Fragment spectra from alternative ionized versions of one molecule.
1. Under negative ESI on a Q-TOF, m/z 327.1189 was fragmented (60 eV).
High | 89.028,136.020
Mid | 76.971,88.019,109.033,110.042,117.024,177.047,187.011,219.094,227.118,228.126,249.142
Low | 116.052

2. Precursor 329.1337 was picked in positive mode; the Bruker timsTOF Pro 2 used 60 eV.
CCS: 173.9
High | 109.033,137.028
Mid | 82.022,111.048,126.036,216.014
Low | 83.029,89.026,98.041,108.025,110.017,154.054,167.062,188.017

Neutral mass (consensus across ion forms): 328.1262 from 327.1189 as [M-H]-, 328.1264 from 329.1337 as [M+H]+
Which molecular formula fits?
C15H21FN2O3S
Note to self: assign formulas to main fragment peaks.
from the [M+H]+ precursor, 216.014 C8H7FNO3S+; 167.062 C8H8FN2O+; 108.025 C6H3FN+; 89.026 C6H3N+
Write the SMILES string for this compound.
C1CCC(CC)N(C(=O)c2ccc(F)c(NS(C)(=O)=O)c2)C1
